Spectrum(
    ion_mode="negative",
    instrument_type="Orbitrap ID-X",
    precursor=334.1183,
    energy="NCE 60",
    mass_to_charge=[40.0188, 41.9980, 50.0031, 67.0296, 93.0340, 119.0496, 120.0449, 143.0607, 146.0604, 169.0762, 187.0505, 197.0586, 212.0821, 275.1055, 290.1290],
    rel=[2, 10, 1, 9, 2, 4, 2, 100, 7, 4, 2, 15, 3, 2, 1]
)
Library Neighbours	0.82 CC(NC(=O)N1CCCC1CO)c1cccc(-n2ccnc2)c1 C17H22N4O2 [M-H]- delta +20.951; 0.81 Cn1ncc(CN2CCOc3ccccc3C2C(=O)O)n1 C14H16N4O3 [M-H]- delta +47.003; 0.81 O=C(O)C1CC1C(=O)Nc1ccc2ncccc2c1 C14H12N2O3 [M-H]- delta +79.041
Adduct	[M-H]-
Formula	C19H17N3O3
Precursor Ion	C19H16N3O3-
Smiles	CC(NC(=O)c1ccccc1C(=O)O)c1ccc(-n2ccnc2)cc1
